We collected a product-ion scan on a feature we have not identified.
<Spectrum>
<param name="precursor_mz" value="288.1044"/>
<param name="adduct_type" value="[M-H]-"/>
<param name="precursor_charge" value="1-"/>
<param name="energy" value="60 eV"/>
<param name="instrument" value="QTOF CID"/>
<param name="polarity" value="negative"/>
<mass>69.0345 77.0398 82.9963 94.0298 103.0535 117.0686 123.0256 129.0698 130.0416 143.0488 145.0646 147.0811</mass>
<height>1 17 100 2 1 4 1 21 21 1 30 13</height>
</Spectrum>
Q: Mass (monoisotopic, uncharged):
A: 289.1136
Q: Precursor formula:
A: C16H18NO2S-
Q: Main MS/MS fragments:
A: 147.0811 C10H11O-; 145.0646 C10H9O-; 129.0698 C10H9-; 117.0686 C9H9-; 82.9963 C4H3S-; 77.0398 C6H5-
Q: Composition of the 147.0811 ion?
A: C10H11O-
Q: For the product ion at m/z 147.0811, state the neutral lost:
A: C6H7NOS
Q: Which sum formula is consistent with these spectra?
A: C16H19NO2S
Q: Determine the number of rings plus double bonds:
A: 8
Q: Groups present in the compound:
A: amide; alcohol; benzene ring; thiophene
Q: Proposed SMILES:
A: CC(CO)(CNC(=O)c1ccsc1)Cc1ccccc1
Q: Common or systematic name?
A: N-(2-benzyl-3-hydroxy-2-methylpropyl)thiophene-3-carboxamide
